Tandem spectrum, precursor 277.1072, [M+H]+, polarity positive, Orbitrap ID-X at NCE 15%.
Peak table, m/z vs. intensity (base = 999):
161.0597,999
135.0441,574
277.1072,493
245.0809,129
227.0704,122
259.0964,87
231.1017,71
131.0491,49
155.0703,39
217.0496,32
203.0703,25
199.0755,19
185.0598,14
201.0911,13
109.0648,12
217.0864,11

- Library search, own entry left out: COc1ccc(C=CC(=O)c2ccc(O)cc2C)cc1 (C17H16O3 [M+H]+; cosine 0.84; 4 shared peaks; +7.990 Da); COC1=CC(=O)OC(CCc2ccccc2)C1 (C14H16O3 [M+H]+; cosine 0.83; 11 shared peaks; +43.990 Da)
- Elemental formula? C15H16O5
- For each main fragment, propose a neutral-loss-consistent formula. 245.0809 C14H13O4+, 161.0597 C10H9O2+, 135.0441 C8H7O2+
- Substructure-indicative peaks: 135.0441 = methylenedioxybenzyl or methoxybenzoyl
- What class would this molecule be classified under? Phenylpropanoids and polyketides / Kavalactones
- Natural-product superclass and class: Shikimates and Phenylpropanoids; Styrylpyrones; Kavalactones and derivatives
- Annotated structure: COC1=CC(=O)OC(CCc2ccc3c(c2)OCO3)C1
- Any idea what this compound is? Dihydromethysticin
- Known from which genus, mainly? Piper
